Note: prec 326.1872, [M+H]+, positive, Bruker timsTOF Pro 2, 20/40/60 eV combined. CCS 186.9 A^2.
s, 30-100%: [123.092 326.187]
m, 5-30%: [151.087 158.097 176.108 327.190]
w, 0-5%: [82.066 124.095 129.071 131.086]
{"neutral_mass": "325.1790", "precursor_ion": "C19H24N3O2+", "fragments": "176.108 C11H14NO+, 158.097 C11H12N+, 151.087 C8H11N2O+, 129.071 C10H9+, 123.092 C7H11N2+", "formula": "C19H23N3O2", "rdbe": "10", "groups": "amide, benzene ring, pyrrolidine, pyrazole", "smiles": "Cc1nn(C)c(C)c1CC(=O)N1CCC2(C1)OCc1ccccc12"}
